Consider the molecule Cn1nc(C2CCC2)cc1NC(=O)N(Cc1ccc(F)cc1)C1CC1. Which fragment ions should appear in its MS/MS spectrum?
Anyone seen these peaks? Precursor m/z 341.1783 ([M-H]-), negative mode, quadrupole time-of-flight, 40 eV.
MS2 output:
# big peaks (> 30 %)
122.0718 [C6H8N3-] 95.0294 [C6H4F-]
# mid-size peaks (5–30 %)
162.1039 [C9H12N3-] 162.0726 [C10H9FN-] 150.1034 [C8H12N3-] 148.0511 [C7H6N3O-] 134.0411 [C8H5FN-] 109.0453 [C7H6F-]
